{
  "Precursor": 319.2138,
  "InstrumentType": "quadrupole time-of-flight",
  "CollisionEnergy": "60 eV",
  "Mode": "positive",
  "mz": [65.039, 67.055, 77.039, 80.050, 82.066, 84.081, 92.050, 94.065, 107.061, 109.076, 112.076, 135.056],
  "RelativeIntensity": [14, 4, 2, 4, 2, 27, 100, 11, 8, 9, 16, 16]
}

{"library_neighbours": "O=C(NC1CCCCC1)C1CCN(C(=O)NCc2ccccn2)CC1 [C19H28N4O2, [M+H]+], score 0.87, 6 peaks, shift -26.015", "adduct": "[M+H]+", "candidate_formulas": "C17H26N4O2 (+3.0 ppm), C16H30O6 (+7.2 ppm), C14H30N4O2S (-7.6 ppm), C14H27F5N2 (-9.2 ppm); 14 CHNOPSFCl formulas within 10 ppm", "formula": "C17H26N4O2", "smiles": "CC(C)N(C)C(=O)N1CCC(C(=O)NCc2cccnc2)CC1"}
